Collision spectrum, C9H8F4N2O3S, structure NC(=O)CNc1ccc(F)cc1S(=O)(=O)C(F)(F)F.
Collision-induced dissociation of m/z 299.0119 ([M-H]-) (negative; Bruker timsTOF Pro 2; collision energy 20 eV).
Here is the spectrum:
high, 30-100%: 132.958, 230.017, 299.012. mid, 5-30%: 165.047, 167.993, 169.000, 187.011, 229.009.
